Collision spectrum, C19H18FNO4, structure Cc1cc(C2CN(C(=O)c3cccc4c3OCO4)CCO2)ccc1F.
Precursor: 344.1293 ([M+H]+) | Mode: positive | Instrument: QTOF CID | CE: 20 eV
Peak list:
high (above 30% of base peak) | 149.0238 [C8H5O3+],344.1308 [C19H19FNO4+]
mid (5-30%) | 178.1032 [C11H13FN+],193.0502 [C10H9O4+],227.0864,257.0980,326.1194 [C19H17FNO3+]
low (below 5%) | 137.0406 [C8H6FO+]
Collision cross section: 181.2
